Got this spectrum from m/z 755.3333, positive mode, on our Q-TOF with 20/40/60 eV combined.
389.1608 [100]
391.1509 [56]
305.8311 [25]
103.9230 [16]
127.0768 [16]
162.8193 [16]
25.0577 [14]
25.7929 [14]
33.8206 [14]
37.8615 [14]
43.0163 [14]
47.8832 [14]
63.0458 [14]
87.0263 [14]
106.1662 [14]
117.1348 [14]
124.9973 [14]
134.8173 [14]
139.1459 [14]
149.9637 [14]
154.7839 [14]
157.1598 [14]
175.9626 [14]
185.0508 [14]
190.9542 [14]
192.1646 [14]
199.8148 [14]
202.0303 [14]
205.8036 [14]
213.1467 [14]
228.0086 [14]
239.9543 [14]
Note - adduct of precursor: [2M+Na]+
Exact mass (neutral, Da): 366.1710
What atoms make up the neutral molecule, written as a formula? C19H27ClN2O3
Tentative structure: COc1cccc(Cl)c1CNC(=O)CC1(N2CCOCC2)CCCC1
Chemical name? N-[(2-chloro-6-methoxyphenyl)methyl]-2-[1-(morpholin-4-yl)cyclopentyl]acetamide
